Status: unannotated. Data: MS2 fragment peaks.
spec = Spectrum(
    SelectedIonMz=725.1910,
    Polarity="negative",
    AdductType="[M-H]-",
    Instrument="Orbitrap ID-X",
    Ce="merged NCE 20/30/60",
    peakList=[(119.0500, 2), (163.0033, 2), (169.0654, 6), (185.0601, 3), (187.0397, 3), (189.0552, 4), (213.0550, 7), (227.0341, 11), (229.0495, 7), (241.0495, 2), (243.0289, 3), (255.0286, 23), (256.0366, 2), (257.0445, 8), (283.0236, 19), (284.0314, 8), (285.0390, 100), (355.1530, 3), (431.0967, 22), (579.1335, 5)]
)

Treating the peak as [M-H]- leaves a neutral of 725.1910 + 1.0073 = 726.1983 Da.
A 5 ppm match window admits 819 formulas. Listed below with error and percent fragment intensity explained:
C44H33F2O6P 0.0 ppm, 100%
C32H34F4N4O9S 0.0 ppm, 100%
C31H37Cl2FN6O9 0.0 ppm, 100%
C32H38O19 -3.4 ppm, 100%
Tied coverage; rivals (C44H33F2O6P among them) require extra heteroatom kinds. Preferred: C32H38O19, -3.4 ppm, RDBE 14.
Top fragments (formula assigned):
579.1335 C26H27O15-, loss of an anhydro-deoxyhexose (C6H10O4)
431.0967 C21H19O10-, loss of C11H18O9
285.0390 C15H9O6-, loss of C17H28O13
284.0314 C15H8O6-, loss of C17H29O13
283.0236 C15H7O6-, loss of C17H30O13
257.0445 C14H9O5-, loss of C18H28O14
255.0286 C14H7O5-, loss of C18H30O14
What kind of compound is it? Flavonoids / Flavonoid glycosides
So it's C1(O)C(Oc2cc(O)c3c(=O)c(OC4OC(CO)C(OC5OC(CO)C(O)C(O)C5O)C4O)c(-c4ccc(O)cc4)oc3c2)OC(C)C(O)C1O, which fits C32H38O19.
